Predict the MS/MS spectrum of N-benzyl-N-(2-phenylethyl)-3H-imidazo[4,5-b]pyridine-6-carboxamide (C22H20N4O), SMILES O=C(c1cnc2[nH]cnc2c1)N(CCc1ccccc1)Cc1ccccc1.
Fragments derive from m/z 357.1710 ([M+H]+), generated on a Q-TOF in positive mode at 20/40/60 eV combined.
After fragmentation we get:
#1 91.055 <150> C7H7+
#2 93.045 <36>
#3 105.070 <88> C8H9+
#4 118.040 <62> C6H4N3+
#5 119.048 <159> C8H7O+
#6 120.056 <181> C6H6N3+
#7 121.040 <28>
#8 146.037 <61> C7H4N3O+
#9 147.067 <22> C7H7N4+
#10 148.051 <590> C7H6N3O+
#11 175.062 <160> C8H7N4O+
#12 210.128 <107> C15H16N+
#13 357.173 <999> C22H21N4O+
